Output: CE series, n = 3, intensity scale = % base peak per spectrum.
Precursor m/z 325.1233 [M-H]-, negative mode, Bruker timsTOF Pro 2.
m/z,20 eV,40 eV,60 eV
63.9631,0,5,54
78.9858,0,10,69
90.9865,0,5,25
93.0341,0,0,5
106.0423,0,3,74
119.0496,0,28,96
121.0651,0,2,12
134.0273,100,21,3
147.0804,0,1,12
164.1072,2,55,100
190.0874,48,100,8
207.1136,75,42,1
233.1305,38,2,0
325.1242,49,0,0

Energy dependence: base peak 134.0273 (C4H8NO2S-) at low CE -> 164.1072 (C10H14NO-) at high CE.
Major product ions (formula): 233.1305 C13H17N2O2-, 207.1136 C11H15N2O2-, 190.0874 C11H12NO2-, 164.1072 C10H14NO-, 147.0804 C10H11O-, 134.0273 C4H8NO2S-, 121.0651 C8H9O-, 119.0496 C8H7O-. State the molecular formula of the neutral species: C15H22N2O4S. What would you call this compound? N-[4-(4-hydroxyphenyl)butan-2-yl]-1,1-dioxo-1lambda6-thiomorpholine-4-carboxamide. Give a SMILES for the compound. CC(CCc1ccc(O)cc1)NC(=O)N1CCS(=O)(=O)CC1.
